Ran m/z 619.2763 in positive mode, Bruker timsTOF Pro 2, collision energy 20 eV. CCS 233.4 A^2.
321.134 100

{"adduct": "[2M+Na]+", "formula": "C16H18N4O2"}
